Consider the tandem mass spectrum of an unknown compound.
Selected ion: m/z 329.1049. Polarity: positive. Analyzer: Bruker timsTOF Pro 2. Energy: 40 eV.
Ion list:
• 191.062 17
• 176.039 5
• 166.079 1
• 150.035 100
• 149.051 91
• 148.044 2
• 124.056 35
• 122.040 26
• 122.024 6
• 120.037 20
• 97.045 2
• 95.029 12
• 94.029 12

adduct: [M+H]+
formula: C16H13FN4O3
groups: amide, benzene ring, pyridine, aryl fluoride
smiles: Cc1nc(C(NC(=O)c2ncccc2O)c2ccccc2F)no1
